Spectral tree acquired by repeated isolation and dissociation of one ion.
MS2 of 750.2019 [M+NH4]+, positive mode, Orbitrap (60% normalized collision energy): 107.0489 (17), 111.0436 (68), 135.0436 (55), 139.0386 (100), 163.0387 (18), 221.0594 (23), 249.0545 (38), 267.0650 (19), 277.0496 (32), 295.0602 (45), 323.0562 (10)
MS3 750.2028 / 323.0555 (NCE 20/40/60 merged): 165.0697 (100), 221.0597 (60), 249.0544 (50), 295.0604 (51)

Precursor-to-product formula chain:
C37H36NO16+, minus C19H25NO10 gives C18H11O6+
{"formula": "C37H32O16", "class": "Phenylpropanoids and polyketides / 2-arylbenzofuran flavonoids", "name": "9''-Methyl salvianolate B", "smiles": "COC(=O)C(Cc1ccc(O)c(O)c1)OC(=O)C1c2c(C=CC(=O)OC(Cc3ccc(O)c(O)c3)C(=O)O)ccc(O)c2OC1c1ccc(O)c(O)c1"}
